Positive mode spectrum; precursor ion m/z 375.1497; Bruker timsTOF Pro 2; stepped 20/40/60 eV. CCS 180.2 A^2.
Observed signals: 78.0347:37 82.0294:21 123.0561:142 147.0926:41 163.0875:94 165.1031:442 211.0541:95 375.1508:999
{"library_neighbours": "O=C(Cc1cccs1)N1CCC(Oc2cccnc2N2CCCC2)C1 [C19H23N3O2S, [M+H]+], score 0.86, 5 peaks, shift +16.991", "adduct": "[M+H]+", "formula": "C18H22N4O3S", "precursor_ion": "C18H23N4O3S+", "rdbe": "10", "smiles": "O=S(=O)(c1ccccn1)N1CCC(Oc2cccnc2N2CCCC2)C1", "name": "3-{[1-(pyridine-2-sulfonyl)pyrrolidin-3-yl]oxy}-2-(pyrrolidin-1-yl)pyridine"}
